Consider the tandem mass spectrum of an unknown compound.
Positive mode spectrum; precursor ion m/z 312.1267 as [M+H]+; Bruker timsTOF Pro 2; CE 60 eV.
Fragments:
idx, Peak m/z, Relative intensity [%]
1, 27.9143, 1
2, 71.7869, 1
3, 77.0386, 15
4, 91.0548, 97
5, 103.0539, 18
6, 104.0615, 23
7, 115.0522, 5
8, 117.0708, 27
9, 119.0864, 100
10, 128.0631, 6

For [M+H]+ the neutral molecule weighs 312.1267 - 1.0073 = 311.1194.
formula_candidates=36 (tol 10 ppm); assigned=C15H21NO4S; error=+0.9 ppm; rdbe=6
Fragment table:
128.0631 C10H8+, loss of C5H14NO4S
119.0864 C9H11+, loss of C6H11NO4S
117.0708 C9H9+, loss of C6H13NO4S
104.0615 C8H8+, loss of C7H14NO4S
103.0539 C8H7+, loss of C7H15NO4S
91.0548 C7H7+, loss of C8H15NO4S; benzyl/tropylium
77.0386 C6H5+, loss of C9H17NO4S; phenyl
Suggested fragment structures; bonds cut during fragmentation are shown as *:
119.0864 *Cc1cc(C)ccc1C
117.0708 *Cc1cc(C)ccc1C
104.0615 *c1cc(C)ccc1C
103.0539 *c1cc(C)ccc1C
Record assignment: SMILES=O=S1(=O)CCN(CC(=O)OCc2cc(C)ccc2C)CC1; formula=C15H21NO4S
